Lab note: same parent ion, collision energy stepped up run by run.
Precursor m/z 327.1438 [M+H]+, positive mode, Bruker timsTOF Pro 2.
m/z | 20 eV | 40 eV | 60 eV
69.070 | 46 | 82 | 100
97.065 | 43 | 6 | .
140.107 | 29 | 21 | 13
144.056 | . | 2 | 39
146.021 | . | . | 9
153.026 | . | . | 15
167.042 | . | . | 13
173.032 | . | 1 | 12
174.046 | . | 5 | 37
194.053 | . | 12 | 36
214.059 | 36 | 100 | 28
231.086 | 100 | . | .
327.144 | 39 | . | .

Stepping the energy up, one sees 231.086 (C9H10F3N4+) lose its lead to 69.070 (C5H9+).
{"formula": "C15H17F3N4O", "smiles": "N#Cc1ccc(C(F)(F)F)nc1NCCNC(=O)C1CCCC1"}
